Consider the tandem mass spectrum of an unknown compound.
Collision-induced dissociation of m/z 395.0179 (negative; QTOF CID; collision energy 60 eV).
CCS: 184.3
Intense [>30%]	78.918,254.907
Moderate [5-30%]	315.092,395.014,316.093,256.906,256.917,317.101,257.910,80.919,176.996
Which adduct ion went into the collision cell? [M-H]-. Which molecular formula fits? C17H18BrClN2O2. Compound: 6-bromo-8-chloro-3-(4-methylazepane-1-carbonyl)-1,4-dihydroquinolin-4-one. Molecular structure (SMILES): O=C(c1c[nH]c2c(Cl)cc(Br)cc2c1=O)N1CCCC(C)CC1.
